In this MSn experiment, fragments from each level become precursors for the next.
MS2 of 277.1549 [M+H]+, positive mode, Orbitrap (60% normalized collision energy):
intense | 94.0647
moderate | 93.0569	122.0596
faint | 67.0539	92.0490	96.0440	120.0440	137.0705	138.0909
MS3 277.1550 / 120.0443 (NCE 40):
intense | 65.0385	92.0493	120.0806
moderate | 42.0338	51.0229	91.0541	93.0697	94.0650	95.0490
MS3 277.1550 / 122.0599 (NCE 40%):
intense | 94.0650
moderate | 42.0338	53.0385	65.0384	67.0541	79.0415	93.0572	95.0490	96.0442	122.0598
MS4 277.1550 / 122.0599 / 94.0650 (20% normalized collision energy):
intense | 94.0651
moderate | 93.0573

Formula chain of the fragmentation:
C15H21N2O3+, minus C8H15NO2 gives C7H6NO+
C15H21N2O3+, minus C8H13NO2 gives C7H8NO+, minus CO gives C6H8N+
{"formula": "C15H20N2O3", "smiles": "Cc1cc(C(=O)N2CCC(CCC(=O)O)CC2)ccn1"}
